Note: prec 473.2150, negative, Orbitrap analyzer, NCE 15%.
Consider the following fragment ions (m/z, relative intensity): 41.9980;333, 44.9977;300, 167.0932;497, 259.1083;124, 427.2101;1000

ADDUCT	[M+HCOO]-
FORMULA	C21H28N6O4
SMILES	CNC(=O)Cn1nc(NC(=O)NC(C)c2ccc(OCC(=O)NC3CC3)cc2)cc1C
